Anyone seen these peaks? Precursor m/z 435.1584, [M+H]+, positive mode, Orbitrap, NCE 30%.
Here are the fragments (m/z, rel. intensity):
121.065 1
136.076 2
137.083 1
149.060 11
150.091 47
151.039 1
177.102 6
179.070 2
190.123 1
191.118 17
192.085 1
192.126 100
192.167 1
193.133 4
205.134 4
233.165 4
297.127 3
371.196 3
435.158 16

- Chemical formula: C21H26N2O6S
- Proposed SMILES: COc1cccc(N2CCN(S(=O)(=O)CCCOc3ccc4c(c3)OCO4)CC2)c1
